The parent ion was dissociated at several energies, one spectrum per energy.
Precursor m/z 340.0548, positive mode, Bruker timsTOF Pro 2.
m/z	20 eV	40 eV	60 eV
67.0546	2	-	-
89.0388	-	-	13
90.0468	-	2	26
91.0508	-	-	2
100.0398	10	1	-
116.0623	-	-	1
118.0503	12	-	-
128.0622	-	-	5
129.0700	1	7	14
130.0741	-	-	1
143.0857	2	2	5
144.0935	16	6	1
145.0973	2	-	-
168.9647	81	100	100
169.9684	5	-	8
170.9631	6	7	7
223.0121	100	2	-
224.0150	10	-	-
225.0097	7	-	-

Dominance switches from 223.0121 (C11H12Br+) to 168.9647 (C7H6Br+) across the collision energy range.
{"adduct": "[M+H]+", "formula": "C15H18BrNO3", "smiles": "CC(C(=O)O)C(=O)NC(c1ccc(Br)cc1)C1CCC1"}
